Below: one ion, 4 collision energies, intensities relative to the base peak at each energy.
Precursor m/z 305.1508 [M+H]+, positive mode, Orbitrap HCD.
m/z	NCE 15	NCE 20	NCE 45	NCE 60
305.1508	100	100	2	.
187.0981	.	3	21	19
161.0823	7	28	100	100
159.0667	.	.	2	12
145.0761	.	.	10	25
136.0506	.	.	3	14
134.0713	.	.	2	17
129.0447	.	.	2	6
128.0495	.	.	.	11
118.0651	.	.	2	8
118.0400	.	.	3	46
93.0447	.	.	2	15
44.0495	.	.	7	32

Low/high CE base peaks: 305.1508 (C17H17N6+) / 161.0823 (C8H9N4+).
Which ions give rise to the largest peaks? 187.0981 C10H11N4+, 161.0823 C8H9N4+, 159.0667 C8H7N4+, 145.0761 C9H9N2+, 128.0495 C9H6N+, 118.0400 C6H4N3+, 44.0495 C2H6N+. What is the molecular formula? C17H16N6. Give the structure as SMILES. N#Cc1ccccc1N1CCN(c2ncnc3[nH]ccc23)CC1.
